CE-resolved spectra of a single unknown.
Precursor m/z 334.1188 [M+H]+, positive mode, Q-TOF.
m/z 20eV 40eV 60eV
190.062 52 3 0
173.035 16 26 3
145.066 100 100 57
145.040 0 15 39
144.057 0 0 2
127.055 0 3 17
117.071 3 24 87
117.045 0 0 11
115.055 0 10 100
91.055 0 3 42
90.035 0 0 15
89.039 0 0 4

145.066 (C10H9O+) dominates at low energy and 115.055 (C9H7+) at high energy.
Q: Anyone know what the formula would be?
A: C19H15N3O3
Q: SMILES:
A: CC(NC(=O)c1n[nH]c2ccccc2c1=O)c1cc2ccccc2o1
